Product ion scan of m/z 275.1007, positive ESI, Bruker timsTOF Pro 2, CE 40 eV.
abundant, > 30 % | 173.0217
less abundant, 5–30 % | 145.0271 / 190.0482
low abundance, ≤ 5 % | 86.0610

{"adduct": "[M+H]+", "candidate_formulas": "C12H13F3N2O2 (+1.9 ppm), C11H18ClF3O2 (-4.8 ppm), C6H16ClFN6O3 (-8.1 ppm), C7H16F2N4O3S (+8.4 ppm); 26 CHNOPSFCl formulas within 10 ppm", "formula": "C12H13F3N2O2", "smiles": "CNC(=O)CCNC(=O)c1ccc(C(F)(F)F)cc1"}
